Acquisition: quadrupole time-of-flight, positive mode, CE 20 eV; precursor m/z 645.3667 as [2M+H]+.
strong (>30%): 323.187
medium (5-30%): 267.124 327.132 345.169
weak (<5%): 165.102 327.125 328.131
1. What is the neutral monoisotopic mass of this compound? 322.1794
2. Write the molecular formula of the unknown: C19H22N4O
3. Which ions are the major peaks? 323.187 C19H23N4O+; 267.124 C15H15N4O+
4. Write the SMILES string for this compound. Cc1c(C(=O)NC2(c3cccc(C#N)c3)CC2)cnn1C(C)(C)C
